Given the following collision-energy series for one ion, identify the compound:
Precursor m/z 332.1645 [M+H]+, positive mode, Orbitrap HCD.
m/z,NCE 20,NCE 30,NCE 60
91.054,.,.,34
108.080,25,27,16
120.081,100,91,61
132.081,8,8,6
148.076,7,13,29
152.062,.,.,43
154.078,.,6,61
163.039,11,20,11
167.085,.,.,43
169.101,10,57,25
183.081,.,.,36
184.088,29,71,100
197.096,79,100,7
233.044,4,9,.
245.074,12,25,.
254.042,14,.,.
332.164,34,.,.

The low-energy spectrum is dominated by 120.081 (C8H10N+), the high-energy spectrum by 184.088 (C13H12O+).
FRAGMENTS: 197.096 C14H13O+; 184.088 C13H12O+; 183.081 C13H11O+; 169.101 C13H13+; 167.085 C13H11+; 154.078 C12H10+; 152.062 C12H8+; 148.076 C9H10NO+
FORMULA: C22H21NO2
SMILES: c1cc(-c2ccc(C)cc2)ccc1OCC(=O)Nc1cccc(C)c1
